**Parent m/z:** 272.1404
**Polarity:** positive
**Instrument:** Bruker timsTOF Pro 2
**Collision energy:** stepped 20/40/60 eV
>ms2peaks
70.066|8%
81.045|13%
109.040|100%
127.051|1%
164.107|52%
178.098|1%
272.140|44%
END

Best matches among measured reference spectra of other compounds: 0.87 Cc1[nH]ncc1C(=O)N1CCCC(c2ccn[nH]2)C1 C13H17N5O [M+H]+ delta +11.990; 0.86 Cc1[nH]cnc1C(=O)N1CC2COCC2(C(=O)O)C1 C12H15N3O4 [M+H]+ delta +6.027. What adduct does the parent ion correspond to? [M+H]+. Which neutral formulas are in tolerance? C13H22NO3P (-2.2 ppm), C15H17N3O2 (+3.9 ppm), C11H23ClFNO3 (-7.1 ppm), C10H15F2N7 (-9.5 ppm); 19 CHNOPSFCl formulas within 10 ppm. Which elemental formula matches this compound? C15H17N3O2. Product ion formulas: 164.107 C10H14NO+, 109.040 C5H5N2O+, 81.045 C4H5N2+, 70.066 C4H8N+. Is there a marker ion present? 70.066 = pyrrolinium (proline/pyrrolidine immonium). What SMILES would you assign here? Cc1nc(C(=O)N2CCC(Oc3ccccc3)C2)c[nH]1. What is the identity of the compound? 2-methyl-4-[(3S)-3-phenoxypyrrolidine-1-carbonyl]-1H-imidazole.
